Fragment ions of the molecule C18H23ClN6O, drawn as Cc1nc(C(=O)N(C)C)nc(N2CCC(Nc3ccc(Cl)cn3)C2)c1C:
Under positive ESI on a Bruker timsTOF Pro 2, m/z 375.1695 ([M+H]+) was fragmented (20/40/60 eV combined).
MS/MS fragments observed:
strong	375.171
medium	153.022; 163.099; 174.103; 181.054; 247.156
weak	122.072; 134.073; 164.027; 195.125; 302.118
CCS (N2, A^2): 188.6
